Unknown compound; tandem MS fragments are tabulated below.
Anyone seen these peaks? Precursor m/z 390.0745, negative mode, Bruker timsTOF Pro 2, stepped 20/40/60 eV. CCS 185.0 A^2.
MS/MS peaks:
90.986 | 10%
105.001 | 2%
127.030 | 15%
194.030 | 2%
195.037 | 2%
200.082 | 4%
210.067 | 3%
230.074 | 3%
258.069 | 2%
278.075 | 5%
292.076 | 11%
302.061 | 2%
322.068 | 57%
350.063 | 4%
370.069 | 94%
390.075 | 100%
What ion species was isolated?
[M-H]-
Elemental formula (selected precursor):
C15H15F3N3O4S-
What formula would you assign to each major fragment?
370.069 C15H14F2N3O4S-; 292.076 C13H14N3O3S-; 278.075 C13H10F2N3O2-; 127.030 C8H3N2-; 90.986 C2H3O2S-
Suggest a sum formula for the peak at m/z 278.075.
C13H10F2N3O2-
Which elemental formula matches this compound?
C15H16F3N3O4S
Rings/DBs:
8
Please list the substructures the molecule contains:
amide, benzene ring, imidazole, trifluoromethyl
Which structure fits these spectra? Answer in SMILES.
CC1CN(C(=O)c2ccc3[nH]c(=O)n(CC(F)(F)F)c3c2)CCS1(=O)=O
